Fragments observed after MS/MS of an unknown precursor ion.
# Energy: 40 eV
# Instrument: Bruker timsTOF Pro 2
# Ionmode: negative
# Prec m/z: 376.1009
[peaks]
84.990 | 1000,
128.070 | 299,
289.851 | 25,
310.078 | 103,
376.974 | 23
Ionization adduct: [M+HCOO]-. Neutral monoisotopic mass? 331.1031. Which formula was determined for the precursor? C16H17F3NO6-. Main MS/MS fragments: 84.990 CF3O-. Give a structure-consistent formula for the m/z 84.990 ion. CF3O-. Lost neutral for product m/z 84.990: C15H17NO5. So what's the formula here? C15H16F3NO4. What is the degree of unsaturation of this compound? 7. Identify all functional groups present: amide; alcohol; benzene ring; trifluoromethyl. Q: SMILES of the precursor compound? O(c1ccccc1C1CC1C(=O)N1CC(O)(CO)C1)C(F)(F)F.
